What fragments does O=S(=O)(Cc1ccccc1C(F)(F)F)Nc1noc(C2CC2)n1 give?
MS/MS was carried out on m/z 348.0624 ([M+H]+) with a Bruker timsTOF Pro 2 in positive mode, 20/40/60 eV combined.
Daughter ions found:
348.0634:15[C13H13F3N3O3S+] 284.1007:3 264.0953:50 244.0887:5 216.0749:7 174.0532:6 172.0183:8 159.0426:100[C8H6F3+] 154.0471:10 134.0411:8 127.0362:4 109.0457:29
